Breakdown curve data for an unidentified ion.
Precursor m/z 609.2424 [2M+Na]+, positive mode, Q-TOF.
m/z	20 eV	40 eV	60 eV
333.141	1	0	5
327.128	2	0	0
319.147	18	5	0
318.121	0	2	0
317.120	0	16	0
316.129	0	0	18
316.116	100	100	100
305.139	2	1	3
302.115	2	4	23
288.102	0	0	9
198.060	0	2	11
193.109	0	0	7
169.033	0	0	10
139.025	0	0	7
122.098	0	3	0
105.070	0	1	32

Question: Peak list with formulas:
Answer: 316.116 C15H19NNaO5+, 105.070 C8H9+
Question: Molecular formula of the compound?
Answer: C15H19NO5
Question: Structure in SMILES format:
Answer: CC(CNC(=O)c1ccc2c(c1)OCCCO2)CC(=O)O
Question: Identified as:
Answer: 4-[(3,4-dihydro-2H-1,5-benzodioxepin-7-yl)formamido]-3-methylbutanoic acid
